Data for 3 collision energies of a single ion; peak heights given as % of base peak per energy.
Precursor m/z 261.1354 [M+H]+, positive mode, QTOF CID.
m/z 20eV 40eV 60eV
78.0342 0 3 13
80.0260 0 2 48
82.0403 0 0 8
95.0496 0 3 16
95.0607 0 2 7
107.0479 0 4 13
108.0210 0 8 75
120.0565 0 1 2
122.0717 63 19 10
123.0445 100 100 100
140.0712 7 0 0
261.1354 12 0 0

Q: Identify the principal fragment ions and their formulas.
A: 123.0445 C7H7O2+; 122.0717 C6H8N3+; 108.0210 C4H2N3O+; 107.0479 C7H7O+; 95.0496 C6H7O+; 80.0260 C3H2N3+; 78.0342 C5H4N+
Q: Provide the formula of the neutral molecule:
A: C13H16N4O2
Q: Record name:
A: 2-ethyl-N-[1-(4H-1,2,4-triazol-3-yl)cyclobutyl]furan-3-carboxamide
Q: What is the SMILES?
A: CCc1occc1C(=O)NC1(c2nnc[nH]2)CCC1
